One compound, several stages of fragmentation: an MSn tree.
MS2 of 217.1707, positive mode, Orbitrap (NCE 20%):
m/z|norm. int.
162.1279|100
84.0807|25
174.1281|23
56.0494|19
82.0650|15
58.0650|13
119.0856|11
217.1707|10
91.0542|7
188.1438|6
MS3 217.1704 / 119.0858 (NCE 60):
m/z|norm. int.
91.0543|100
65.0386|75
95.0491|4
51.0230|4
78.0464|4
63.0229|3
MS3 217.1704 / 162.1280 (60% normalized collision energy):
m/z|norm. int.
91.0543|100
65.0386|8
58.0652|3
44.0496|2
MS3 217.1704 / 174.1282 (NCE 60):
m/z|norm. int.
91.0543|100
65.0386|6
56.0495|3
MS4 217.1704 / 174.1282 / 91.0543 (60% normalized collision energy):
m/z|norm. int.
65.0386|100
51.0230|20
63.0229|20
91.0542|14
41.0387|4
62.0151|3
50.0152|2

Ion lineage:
C14H21N2+, minus C5H10N2 gives C9H11+
C14H21N2+, minus C3H5N gives C11H16N+
C14H21N2+, minus C2H5N gives C12H16N+, minus C5H9N gives C7H7+
{"adduct": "[M+H]+", "formula": "C14H20N2", "smiles": "c1ccc(C2CC2NC2CCNCC2)cc1", "name": "GSK-LSD1"}
